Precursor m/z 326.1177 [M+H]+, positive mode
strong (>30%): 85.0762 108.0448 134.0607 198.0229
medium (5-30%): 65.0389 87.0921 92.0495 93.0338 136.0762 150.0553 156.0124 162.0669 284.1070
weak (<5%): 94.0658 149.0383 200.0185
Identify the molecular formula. C14H19N3O4S. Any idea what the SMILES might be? CC(=O)Nc1ccc(S(=O)(=O)N2CCN(C(C)=O)CC2)cc1. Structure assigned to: N-{4-[(4-acetylpiperazin-1-yl)sulfonyl]phenyl}acetamide. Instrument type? Bruker timsTOF Pro 2. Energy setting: 40 eV. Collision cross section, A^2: 163.7.
